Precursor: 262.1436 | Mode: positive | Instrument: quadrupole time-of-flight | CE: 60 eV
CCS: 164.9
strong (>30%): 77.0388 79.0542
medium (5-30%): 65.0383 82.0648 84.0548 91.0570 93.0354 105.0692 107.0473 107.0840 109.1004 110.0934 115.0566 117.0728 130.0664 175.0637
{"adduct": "[M+H]+", "formula": "C15H19NO3", "smiles": "C12CC1(C(=O)O)CC2NC(=O)C1C2C3CCC(C3)C12"}
